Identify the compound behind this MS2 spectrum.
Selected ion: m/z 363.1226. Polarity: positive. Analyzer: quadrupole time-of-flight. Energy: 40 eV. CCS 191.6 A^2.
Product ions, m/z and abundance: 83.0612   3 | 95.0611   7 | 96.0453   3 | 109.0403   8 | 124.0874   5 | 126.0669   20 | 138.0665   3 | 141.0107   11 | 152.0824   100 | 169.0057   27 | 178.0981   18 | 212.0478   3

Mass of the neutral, [M+H]+ basis: 363.1226 - 1.0073 = 362.1153 Da
Elemental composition C17H19ClN4O3 (+2.1 ppm, RDBE 10), picked from 118 formulas within 10 ppm.
The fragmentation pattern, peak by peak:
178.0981 C9H12N3O+, loss of C8H8ClNO2
169.0057 C8H6ClO2+, loss of C9H14N4O
152.0824 C7H10N3O+, loss of C10H10ClNO2
141.0107 C7H6ClO+, loss of C10H14N4O2
126.0669 C5H8N3O+, loss of C12H12ClNO2
124.0874 C6H10N3+, loss of C11H10ClNO3
109.0403 C5H5N2O+, loss of C12H15ClN2O2
95.0611 C5H7N2+, loss of C12H13ClN2O3
83.0612 C4H7N2+, loss of C13H13ClN2O3
Identified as 2-chloro-4-{[4-(4-methoxypyrimidin-2-yl)piperazin-1-yl]methyl}benzoic acid (C17H19ClN4O3); SMILES: COc1ccnc(N2CCN(Cc3ccc(C(=O)O)c(Cl)c3)CC2)n1
